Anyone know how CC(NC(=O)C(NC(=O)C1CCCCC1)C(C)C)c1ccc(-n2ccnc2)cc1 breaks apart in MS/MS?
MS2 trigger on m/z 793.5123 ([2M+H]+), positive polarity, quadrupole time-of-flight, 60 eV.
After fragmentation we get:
72.081 : 5 (C4H10N+), 83.083 : 2, 171.093 : 53 (C11H11N2+), 172.101 : 3 (C11H12N2+), 182.152 : 3 (C11H20NO+), 188.118 : 59 (C11H14N3+), 210.151 : 4, 397.260 : 100 (C23H33N4O2+)
CCS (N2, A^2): 286.1
